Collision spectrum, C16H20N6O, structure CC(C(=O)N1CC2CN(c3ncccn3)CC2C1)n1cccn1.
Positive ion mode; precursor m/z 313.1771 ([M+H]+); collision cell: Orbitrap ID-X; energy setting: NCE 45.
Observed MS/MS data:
245.1399, 22% (C13H17N4O+)
191.1291, 31% (C10H15N4+)
189.1135, 12% (C10H13N4+)
146.0712, 18% (C8H8N3+)
122.0712, 33% (C6H8N3+)
95.0602, 100% (C5H7N2+)
72.0806, 36% (C4H10N+)
44.0494, 23% (C2H6N+)
